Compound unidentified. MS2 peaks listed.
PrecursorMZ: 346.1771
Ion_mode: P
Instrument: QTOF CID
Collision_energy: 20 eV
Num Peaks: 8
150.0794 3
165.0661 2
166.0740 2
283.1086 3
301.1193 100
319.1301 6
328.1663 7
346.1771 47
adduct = [M+H]+
neutral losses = H2O (water) to 328.1663; C2H7N (dimethylamine or ethylamine) to 301.1193
formula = C18H23N3O4
name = N,N,4-trimethyl-3-{[5-(oxan-3-yl)-1,3,4-oxadiazol-2-yl]methoxy}benzamide
smiles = Cc1ccc(C(=O)N(C)C)cc1OCc1nnc(C2CCCOC2)o1
